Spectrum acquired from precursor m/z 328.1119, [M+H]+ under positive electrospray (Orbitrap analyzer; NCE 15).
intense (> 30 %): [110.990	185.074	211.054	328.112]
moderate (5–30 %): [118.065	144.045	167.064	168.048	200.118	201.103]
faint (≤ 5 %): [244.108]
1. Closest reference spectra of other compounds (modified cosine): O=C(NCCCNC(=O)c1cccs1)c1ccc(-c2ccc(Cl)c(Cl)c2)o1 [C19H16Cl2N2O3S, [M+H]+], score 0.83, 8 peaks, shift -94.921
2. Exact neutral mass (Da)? 327.1041
3. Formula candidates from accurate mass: C13H20ClF2NO4 (-0.8 ppm), C17H17N3O2S (+1.5 ppm), C12H12F3N7O (-2.8 ppm), C12H18ClN7S (+4.1 ppm); 27 CHNOPSFCl formulas within 5 ppm
4. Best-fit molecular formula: C17H17N3O2S
5. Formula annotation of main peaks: 211.054 C9H11N2O2S+, 185.074 C8H13N2OS+, 168.048 C8H10NOS+, 167.064 C8H11N2S+, 110.990 C5H3OS+
6. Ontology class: Indolecarboxylic acids and derivatives
7. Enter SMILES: O=C(NCCCNC(=O)c1cccs1)c1cc2ccccc2[nH]1
